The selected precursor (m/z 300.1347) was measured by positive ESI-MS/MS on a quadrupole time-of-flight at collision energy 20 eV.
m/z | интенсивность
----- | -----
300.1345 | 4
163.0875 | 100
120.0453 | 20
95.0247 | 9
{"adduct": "[M+H]+", "formula": "C16H17N3O3", "smiles": "O=C(O)c1cccc(NC(=O)c2ccn(C3CCCC3)n2)c1", "name": "3-(1-cyclopentyl-1H-pyrazole-3-amido)benzoic acid"}
